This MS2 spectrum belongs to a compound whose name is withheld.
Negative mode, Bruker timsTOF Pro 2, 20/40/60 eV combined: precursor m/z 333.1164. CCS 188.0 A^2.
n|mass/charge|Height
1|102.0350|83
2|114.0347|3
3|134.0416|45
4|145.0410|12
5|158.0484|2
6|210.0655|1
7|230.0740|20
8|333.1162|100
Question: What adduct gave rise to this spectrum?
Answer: [M-H]-
Question: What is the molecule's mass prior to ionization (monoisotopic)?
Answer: 334.1230
Question: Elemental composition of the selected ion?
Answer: C19H14FN4O-
Question: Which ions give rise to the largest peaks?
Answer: 230.0740 C12H9FN3O-, 145.0410 C8H5N2O-, 102.0350 C7H4N-
Question: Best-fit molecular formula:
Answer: C19H15FN4O
Question: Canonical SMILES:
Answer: N#Cc1ccc(C(=O)NCCc2ccn(-c3ccc(F)cc3)n2)cc1
Question: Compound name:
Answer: 4-cyano-N-{2-[1-(4-fluorophenyl)-1H-pyrazol-3-yl]ethyl}benzamide
